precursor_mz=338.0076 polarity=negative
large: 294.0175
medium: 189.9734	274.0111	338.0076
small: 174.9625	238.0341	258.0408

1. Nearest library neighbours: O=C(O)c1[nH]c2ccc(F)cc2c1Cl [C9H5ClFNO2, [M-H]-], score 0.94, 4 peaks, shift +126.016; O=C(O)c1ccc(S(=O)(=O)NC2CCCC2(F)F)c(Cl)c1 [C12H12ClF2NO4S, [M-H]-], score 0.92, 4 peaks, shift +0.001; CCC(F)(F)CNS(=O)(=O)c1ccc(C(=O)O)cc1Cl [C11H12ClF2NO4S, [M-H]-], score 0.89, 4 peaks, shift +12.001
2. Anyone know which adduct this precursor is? [M-H]-
3. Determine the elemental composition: C12H12ClF2NO4S
4. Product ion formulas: 294.0175 C11H11ClF2NO2S-, 274.0111 C11H10ClFNO2S-, 258.0408 C11H10F2NO2S-, 238.0341 C11H9FNO2S-, 189.9734 C6H5ClNO2S-
5. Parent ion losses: CO2 (carbon dioxide) to 294.0175
6. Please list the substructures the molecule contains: carboxylic acid; sulfonamide; benzene ring; aryl chloride
7. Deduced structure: O=C(O)c1ccc(S(=O)(=O)NC2CCC(F)(F)C2)c(Cl)c1
8. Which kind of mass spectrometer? Orbitrap ID-X
9. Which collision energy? NCE 20
